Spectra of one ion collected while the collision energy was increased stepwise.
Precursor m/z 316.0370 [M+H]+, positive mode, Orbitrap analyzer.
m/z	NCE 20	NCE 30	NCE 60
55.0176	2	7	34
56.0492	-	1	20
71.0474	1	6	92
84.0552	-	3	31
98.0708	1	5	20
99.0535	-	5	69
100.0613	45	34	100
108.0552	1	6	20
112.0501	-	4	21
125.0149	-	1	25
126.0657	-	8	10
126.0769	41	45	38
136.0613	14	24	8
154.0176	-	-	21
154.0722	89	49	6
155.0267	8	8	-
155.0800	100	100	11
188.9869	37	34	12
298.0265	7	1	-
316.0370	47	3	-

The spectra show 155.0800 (C5H9N5O+) as the strongest signal at low energy, with 100.0613 (C2H6N5+) taking its place at high energy.
1. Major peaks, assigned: 188.9869 C8H7Cl2O+, 155.0800 C5H9N5O+, 154.0722 C5H8N5O+, 136.0613 C5H6N5+, 126.0769 C4H8N5+, 125.0149 C7H6Cl+, 100.0613 C2H6N5+, 99.0535 C2H5N5+
2. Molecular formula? C11H11Cl2N5O2
3. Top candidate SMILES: CC(Oc1ccc(Cl)cc1Cl)C(=O)Nc1nnn(C)n1
